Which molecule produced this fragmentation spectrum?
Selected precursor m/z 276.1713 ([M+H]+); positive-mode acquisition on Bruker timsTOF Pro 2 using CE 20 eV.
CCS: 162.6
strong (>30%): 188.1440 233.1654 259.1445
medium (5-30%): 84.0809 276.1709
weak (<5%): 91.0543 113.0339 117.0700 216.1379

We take [M+H]+, so the intact neutral weighs 276.1713 - 1.0073 = 275.1640 Da.
Of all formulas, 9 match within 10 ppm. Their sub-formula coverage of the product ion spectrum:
C8H21N9S -0.1 ppm, 49%
C15H21N3O2 +2.3 ppm, 99%
C10H22ClN7 +5.5 ppm, 48%
C8H18FN9O +8.0 ppm, 23%
A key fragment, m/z 233.1654, matches C14H21N2O+ derived from C15H21N3O2 and has no counterpart in C8H21N9S.
Most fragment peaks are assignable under C15H21N3O2, so it is kept (+2.3 ppm, RDBE 7).
Identify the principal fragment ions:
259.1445 C15H19N2O2+, loss of ammonia (H3N)
233.1654 C14H21N2O+, loss of isocyanic acid (CHNO)
188.1440 C13H18N+, loss of C2H4N2O2
84.0809 C5H10N+, loss of C10H12N2O2
Conclusion: {2-[2-(2-phenylethyl)pyrrolidin-1-yl]acetyl}urea, C15H21N3O2, NC(=O)NC(=O)CN1CCCC1CCc1ccccc1.
